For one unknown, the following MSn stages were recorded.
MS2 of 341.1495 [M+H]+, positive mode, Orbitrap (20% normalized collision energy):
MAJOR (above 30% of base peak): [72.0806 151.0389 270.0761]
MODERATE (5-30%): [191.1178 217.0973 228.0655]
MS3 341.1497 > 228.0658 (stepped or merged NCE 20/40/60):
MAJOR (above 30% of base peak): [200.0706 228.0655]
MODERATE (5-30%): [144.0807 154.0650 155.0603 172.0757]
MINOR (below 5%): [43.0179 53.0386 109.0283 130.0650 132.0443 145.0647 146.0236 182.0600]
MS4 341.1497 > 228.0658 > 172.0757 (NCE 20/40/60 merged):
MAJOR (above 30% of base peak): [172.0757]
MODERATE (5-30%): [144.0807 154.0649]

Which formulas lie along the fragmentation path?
C19H21N2O4+ -(C6H11NO)-> C13H10NO3+ -(C2O2)-> C11H10NO+
formula	C19H20N2O4
smiles	Cc1cc(=O)oc(C)c1C(=O)Nc1ccccc1C(=O)N1CCCC1
